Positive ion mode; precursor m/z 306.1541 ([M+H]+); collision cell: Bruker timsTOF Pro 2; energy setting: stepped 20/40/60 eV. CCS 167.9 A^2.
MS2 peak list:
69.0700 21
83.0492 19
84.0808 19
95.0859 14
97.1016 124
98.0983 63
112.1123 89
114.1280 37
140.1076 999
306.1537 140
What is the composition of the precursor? C12H19F3N5O+
What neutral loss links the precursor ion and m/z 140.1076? C4H5F3N4
Based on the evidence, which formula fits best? C12H18F3N5O
Please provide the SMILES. CC1CC(C)CN(C(=O)NCc2nc(C(F)(F)F)n[nH]2)C1
Compound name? 3,5-dimethyl-N-{[3-(trifluoromethyl)-1H-1,2,4-triazol-5-yl]methyl}piperidine-1-carboxamide
